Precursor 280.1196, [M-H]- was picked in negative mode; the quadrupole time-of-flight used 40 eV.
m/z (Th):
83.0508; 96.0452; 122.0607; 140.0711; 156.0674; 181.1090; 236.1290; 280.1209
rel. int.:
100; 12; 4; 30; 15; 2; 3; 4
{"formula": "C14H19NO5", "fragments": "156.0674 C7H10NO3-, 140.0711 C7H10NO2-, 83.0508 C5H7O-", "rdbe": "6", "groups": "carboxylic acid; amide; pyrrolidine", "smiles": "O=C(C1CC2CCC1O2)N1CC2CCOC2(C(=O)O)C1"}
